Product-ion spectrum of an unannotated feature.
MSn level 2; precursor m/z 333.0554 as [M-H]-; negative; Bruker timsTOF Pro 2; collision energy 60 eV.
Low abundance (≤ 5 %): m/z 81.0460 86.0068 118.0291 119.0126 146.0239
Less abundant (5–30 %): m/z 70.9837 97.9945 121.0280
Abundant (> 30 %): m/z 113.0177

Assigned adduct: [M-H]-. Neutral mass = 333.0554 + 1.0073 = 334.0627 Da.
formula_candidates=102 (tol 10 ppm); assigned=C15H14N2O5S; error=+1.0 ppm; rdbe=10
Fragment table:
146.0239 C8H4NO2-, loss of C7H9NO3S
121.0280 C7H5O2-, loss of C8H8N2O3S
119.0126 C7H3O2-, loss of C8H10N2O3S
118.0291 C7H4NO-, loss of C8H9NO4S
113.0177 C4H5N2S-, loss of C11H8O5
Compound: O=C(Cc1ccc2c(c1)OCCO2)NCc1nc(C(=O)O)cs1; Formula: C15H14N2O5S
